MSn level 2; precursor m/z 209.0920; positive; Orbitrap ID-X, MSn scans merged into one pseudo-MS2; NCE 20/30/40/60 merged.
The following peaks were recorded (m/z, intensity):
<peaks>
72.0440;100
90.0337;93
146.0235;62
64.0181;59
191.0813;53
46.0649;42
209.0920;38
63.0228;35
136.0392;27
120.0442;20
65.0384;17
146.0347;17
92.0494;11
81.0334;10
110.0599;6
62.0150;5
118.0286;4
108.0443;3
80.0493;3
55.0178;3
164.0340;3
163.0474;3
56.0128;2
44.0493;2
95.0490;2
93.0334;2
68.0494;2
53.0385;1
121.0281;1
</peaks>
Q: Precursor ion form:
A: [M+H]+
Q: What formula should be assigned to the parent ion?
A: C10H13N2O3+
Q: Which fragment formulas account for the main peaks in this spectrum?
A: 191.0813 C10H11N2O2+; 146.0235 C8H4NO2+; 136.0392 C7H6NO2+; 120.0442 C7H6NO+; 92.0494 C6H6N+; 90.0337 C6H4N+; 72.0440 C3H6NO+; 46.0649 C2H8N+
Q: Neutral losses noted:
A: H2O (water) to 191.0813
Q: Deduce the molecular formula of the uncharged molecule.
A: C10H12N2O3
Q: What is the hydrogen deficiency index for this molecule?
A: 6
Q: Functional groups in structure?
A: carboxylic acid, urea, benzene ring
Q: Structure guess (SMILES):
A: N(C(=O)N(C)C)c1cccc(C(=O)O)c1
Q: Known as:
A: 3-[(dimethylcarbamoyl)amino]benzoic acid
